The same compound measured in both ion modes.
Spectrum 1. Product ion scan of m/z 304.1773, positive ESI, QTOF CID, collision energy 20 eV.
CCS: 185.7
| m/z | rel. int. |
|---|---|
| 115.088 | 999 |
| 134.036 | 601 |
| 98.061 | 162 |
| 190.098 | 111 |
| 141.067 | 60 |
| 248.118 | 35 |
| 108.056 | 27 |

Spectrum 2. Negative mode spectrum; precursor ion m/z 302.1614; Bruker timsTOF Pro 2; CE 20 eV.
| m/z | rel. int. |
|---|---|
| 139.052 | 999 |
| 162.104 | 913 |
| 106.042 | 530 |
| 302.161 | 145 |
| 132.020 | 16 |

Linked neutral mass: 303.1700 from 304.1773 as [M+H]+; 303.1687 from 302.1614 as [M-H]-
FORMULA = C15H21N5O2
FRAGMENTS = from the [M-H]- precursor, 162.104 C9H12N3-, 139.052 C6H7N2O2-, 106.042 C5H4N3-
SMILES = CC(C)(C)n1cc(C#N)cc1NC(=O)NCC1CCC(=O)N1
NAME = 3-(1-tert-butyl-4-cyano-1H-pyrrol-2-yl)-1-[(5-oxopyrrolidin-2-yl)methyl]urea
